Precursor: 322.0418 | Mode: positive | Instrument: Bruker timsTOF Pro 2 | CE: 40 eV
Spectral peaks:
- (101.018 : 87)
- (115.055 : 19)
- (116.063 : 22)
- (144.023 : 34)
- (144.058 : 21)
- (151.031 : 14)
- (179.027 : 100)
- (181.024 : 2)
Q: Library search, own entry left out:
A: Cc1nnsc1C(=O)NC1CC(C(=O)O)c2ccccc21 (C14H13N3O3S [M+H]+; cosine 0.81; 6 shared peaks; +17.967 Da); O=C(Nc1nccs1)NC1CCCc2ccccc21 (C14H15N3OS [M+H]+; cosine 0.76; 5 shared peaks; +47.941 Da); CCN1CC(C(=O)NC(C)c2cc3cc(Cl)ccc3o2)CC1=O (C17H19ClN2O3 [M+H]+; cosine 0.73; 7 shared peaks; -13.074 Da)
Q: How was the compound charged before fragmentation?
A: [M+H]+
Q: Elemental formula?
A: C14H12ClN3O2S
Q: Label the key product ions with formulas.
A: 179.027 C10H8ClO+, 144.023 C4H6N3OS+, 101.018 C3H5N2S+
Q: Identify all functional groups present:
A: amide; benzene ring; furan; aryl chloride
Q: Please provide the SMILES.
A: c1(C)nnsc1C(=O)NC(C)c1cc2cc(Cl)ccc2o1
Q: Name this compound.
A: N-[1-(5-chloro-1-benzofuran-2-yl)ethyl]-4-methyl-1,2,3-thiadiazole-5-carboxamide
